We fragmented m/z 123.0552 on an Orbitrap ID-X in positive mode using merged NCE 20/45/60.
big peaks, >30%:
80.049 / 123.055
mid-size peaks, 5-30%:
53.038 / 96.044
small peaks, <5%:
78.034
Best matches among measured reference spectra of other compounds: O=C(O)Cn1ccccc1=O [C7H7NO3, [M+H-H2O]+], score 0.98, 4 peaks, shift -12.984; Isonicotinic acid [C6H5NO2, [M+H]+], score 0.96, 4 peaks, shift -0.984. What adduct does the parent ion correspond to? [M+H]+. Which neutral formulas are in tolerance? C6H6N2O (-0.7 ppm). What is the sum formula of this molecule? C6H6N2O. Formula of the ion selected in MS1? C6H7N2O+. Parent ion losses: CHNO (isocyanic acid) to 80.049; CH3NO (formamide (or NH3 + CO)) to 78.034. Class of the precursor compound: Organoheterocyclic compounds > Pyridines and derivatives > Pyridinecarboxylic acids and derivatives. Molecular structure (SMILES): NC(=O)c1cccnc1. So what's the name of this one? nicotinamide. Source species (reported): Homo sapiens, Crocus sativus, among others.
